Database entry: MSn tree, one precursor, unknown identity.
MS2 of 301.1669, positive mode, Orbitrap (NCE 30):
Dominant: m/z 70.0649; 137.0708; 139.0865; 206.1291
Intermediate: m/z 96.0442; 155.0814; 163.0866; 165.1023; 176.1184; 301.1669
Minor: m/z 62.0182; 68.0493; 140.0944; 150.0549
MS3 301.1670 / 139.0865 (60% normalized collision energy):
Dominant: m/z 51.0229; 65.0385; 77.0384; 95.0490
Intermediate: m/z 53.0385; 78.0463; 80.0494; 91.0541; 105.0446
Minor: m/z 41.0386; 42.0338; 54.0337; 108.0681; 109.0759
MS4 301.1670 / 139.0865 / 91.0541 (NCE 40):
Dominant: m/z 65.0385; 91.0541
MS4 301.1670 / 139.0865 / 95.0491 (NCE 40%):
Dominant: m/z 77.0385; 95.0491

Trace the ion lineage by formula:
C16H21N4O2+, minus C9H10N2O gives C7H11N2O+, minus H4N2O gives C7H7+
C16H21N4O2+, minus C9H10N2O gives C7H11N2O+, minus CH4N2 gives C6H7O+
ADDUCT	[M+H]+
FORMULA	C16H20N4O2
SMILES	c1cncc(OC2CCN(Cc3n[nH]c4c3COCC4)C2)c1
